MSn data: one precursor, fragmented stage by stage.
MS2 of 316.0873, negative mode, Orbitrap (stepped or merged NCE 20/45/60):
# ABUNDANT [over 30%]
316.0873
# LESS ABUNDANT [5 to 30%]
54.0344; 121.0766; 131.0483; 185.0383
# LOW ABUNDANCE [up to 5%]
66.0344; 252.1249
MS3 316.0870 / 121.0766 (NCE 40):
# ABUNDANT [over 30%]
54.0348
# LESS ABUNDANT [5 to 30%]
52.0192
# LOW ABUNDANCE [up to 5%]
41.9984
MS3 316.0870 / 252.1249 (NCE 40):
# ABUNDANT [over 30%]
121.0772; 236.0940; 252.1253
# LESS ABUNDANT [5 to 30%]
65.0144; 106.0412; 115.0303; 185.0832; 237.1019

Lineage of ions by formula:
C14H14N5O2S-, minus C7H5N3O2S gives C7H9N2-
Ion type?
[M-H]-
From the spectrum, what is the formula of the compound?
C14H15N5O2S
Enter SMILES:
Cn1nc(C2CC2)cc1S(=O)(=O)Nc1cccc2[nH]ncc12
